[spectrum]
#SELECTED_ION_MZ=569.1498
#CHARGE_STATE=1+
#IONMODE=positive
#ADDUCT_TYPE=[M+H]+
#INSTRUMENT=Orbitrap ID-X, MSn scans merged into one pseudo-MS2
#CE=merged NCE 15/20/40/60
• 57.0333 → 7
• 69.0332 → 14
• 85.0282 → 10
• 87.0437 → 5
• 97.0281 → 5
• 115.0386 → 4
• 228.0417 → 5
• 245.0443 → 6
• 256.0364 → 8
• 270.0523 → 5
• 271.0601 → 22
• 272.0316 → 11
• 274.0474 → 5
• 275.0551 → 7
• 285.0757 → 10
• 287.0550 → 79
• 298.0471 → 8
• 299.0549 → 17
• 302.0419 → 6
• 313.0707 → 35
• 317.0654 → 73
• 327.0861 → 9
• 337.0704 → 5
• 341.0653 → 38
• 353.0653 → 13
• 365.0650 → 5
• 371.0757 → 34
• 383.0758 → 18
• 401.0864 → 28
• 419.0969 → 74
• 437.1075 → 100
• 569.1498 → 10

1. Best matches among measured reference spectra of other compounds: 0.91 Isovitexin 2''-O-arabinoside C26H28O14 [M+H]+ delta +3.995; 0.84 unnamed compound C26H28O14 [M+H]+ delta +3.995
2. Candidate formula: C25H28O15
3. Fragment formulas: 437.1075 C20H21O11+, 419.0969 C20H19O10+, 401.0864 C20H17O9+, 371.0757 C19H15O8+, 341.0653 C18H13O7+, 317.0654 C16H13O7+, 313.0707 C17H13O6+, 287.0550 C15H11O6+
4. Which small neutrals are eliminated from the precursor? C5H8O4 (an anhydropentose) to 437.1075
5. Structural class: Organoheterocyclic compounds > Benzopyrans
6. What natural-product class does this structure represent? Shikimates and Phenylpropanoids; Xanthones
7. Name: Polygalaxanthone XI
8. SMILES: COc1cc2c(=O)c3c(O)c(C4OC(CO)C(O)C(O)C4OC4OCC(O)(CO)C4O)c(O)cc3oc2cc1O
9. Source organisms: Polygala tenuifolia
